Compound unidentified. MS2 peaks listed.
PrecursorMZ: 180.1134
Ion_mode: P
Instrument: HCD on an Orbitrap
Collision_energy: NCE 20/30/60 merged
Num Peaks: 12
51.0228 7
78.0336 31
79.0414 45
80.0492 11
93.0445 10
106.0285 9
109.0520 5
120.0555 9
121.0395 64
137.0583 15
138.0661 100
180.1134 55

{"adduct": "[M+H]+", "precursor_ion": "C9H14N3O+", "fragments": "138.0661 C6H8N3O+; 137.0583 C6H7N3O+; 121.0395 C6H5N2O+; 79.0414 C5H5N+; 78.0336 C5H4N+", "formula": "C9H13N3O", "smiles": "CC(C)NNC(=O)c1ccncc1", "name": "iproniazid"}
